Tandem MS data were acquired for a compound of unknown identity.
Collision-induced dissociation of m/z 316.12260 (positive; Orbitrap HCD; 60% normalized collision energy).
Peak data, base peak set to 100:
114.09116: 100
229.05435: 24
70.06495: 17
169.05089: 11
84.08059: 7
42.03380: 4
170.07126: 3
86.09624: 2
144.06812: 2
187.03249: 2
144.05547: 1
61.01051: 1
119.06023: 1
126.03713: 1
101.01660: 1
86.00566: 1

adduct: [M+H]+
formula: C15H17N5OS
name: 3-[(2-morpholin-4-ylethyl)thio]-5H-[1,2,4]triazino[5,6-b]indole
smiles: c1ccc2c(c1)[nH]c1nc(SCCN3CCOCC3)nnc12
